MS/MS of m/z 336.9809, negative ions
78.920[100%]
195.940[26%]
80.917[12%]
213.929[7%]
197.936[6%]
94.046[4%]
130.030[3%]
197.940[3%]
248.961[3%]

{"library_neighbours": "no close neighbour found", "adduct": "[M-H]-", "formula": "C11H10BrF3N2O2", "fragments": "195.940 C7H3BrNO-; 94.046 C3H6F2N-; 78.920 Br-", "smiles": "CN(CC(F)F)C(=O)C(=O)Nc1cc(Br)ccc1F", "instrument": "Bruker timsTOF Pro 2", "collision_energy": "40 eV", "ccs": "161.0"}
